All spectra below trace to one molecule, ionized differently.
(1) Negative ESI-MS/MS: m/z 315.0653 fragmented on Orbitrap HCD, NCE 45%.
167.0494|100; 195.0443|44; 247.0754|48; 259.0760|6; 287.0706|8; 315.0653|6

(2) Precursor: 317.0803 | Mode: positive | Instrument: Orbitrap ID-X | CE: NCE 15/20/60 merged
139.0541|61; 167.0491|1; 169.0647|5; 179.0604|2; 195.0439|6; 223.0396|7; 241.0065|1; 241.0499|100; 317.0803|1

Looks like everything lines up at 316.0726 from 315.0653 as [M-H]-; 316.0730 from 317.0803 as [M+H]+ neutral.
- Give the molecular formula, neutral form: C20H12O4
- Fragment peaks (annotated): from the [M-H]- precursor, 287.0706 C19H11O3-; 195.0443 C13H7O2-; 167.0494 C12H7O-
- Which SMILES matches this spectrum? c1cccc2c1ccc1oc(=O)c(C(=O)Oc3ccccc3)cc12
- Any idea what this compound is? Phenyl 3-oxo-3H-benzo[f]chromene-2-carboxylate
